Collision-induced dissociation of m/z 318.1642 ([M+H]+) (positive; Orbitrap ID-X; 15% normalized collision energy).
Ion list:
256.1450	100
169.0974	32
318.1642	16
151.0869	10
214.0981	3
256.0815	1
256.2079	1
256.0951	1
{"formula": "C17H23N3OS", "precursor_ion": "C17H24N3OS+", "smiles": "CCSCc1cccc(NC(=O)c2cc(C(C)C)n(C)n2)c1"}
